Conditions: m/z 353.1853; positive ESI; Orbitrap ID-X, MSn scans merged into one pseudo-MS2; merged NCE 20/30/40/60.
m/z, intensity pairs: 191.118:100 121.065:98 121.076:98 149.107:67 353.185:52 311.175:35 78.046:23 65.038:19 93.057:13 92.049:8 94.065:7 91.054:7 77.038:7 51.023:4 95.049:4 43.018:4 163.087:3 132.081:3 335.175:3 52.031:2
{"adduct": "[M+H]+", "neutral_mass": "352.1787", "fragments": "311.175 C19H23N2O2+, 191.118 C11H15N2O+, 149.107 C9H13N2+, 121.076 C7H9N2+, 121.065 C8H9O+", "formula": "C21H24N2O3", "rdbe": "11", "groups": "amide; methoxy; benzene ring", "smiles": "COc1ccc(CCC(=O)Nc2ccc3c(c2)N(C(C)=O)CCC3)cc1"}
